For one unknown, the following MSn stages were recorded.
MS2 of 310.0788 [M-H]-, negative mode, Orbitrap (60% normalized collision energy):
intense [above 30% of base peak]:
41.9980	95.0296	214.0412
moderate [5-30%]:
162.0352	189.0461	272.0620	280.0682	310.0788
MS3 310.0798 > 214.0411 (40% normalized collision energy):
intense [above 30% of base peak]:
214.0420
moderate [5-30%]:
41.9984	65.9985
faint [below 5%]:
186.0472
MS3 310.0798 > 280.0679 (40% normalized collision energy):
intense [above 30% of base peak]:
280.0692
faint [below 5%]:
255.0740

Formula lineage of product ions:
C17H10F2N3O- -(CH2O)-> C16H8F2N3-
So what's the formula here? C17H11F2N3O. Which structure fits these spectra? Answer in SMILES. O=C(Nc1cnc(-c2ccc(F)cc2)nc1)c1ccc(F)cc1.
